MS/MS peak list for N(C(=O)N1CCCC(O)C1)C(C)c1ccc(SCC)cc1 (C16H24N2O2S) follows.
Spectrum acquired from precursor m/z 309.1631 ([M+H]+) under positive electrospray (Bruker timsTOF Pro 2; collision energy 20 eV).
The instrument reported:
+++ >30%: 165.0739 [C10H13S+]. ++ 5-30%: 128.0707 [C6H10NO2+],145.0977 [C6H13N2O2+],171.1137 [C8H15N2O2+],309.1639 [C16H25N2O2S+]. + <5%: 84.0805 [C5H10N+].
